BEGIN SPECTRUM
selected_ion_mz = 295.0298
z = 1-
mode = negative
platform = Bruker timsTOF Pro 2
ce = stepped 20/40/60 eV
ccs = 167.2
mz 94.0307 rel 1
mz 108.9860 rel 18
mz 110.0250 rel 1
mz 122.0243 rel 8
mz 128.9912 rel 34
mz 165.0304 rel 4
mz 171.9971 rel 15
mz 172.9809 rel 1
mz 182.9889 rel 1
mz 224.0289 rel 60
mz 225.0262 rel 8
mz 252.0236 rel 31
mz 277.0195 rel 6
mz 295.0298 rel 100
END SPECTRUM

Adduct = [M-H]-
Neutral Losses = CHNO (isocyanic acid) to 252.0236
Formula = C13H10ClFN2O3
Groups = amide, benzene ring, furan, aryl fluoride, aryl chloride
Smiles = NC(=O)c1ccc(CNC(=O)c2ccc(Cl)c(F)c2)o1
